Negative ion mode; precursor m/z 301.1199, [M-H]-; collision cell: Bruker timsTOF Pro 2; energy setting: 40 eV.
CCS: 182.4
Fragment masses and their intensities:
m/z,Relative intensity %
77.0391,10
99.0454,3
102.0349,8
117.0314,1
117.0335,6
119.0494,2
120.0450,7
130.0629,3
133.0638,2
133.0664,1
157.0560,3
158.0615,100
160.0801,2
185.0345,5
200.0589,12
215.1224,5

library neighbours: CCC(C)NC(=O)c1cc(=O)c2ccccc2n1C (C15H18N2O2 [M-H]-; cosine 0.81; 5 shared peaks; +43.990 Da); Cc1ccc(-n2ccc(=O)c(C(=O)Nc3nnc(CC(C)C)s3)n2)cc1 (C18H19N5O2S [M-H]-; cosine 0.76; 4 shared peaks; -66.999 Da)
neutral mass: 302.1267
candidate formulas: C16H18N2O4 (+1.7 ppm), C9H15FN8O3 (+6.8 ppm), C13H22N2O4S (-9.4 ppm); 41 CHNOPSFCl formulas within 10 ppm
formula: C16H18N2O4
smiles: CCC(C)(NC(=O)c1nc(-c2ccccc2)oc1C)C(=O)O
name: 2-methyl-2-[(5-methyl-2-phenyl-1,3-oxazol-4-yl)formamido]butanoic acid
